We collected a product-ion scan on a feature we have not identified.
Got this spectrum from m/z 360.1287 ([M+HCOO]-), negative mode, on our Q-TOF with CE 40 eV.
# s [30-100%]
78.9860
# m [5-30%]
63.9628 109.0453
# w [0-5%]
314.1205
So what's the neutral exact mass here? 315.1304
Best-matching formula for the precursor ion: C16H23FNO5S-
Key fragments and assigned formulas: 109.0453 C7H6F-, 78.9860 CH3O2S-, 63.9628 O2S-
Formula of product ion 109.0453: C7H6F-
Loss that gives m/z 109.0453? C9H17NO5S
Predicted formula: C15H22FNO3S
Degree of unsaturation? 5
Anyone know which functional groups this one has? amide, sulfone, benzene ring, aryl fluoride
Enter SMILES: CC(C)C(Cc1ccc(F)cc1)NC(=O)CCS(C)(=O)=O
What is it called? N-[1-(4-fluorophenyl)-3-methylbutan-2-yl]-3-methanesulfonylpropanamide
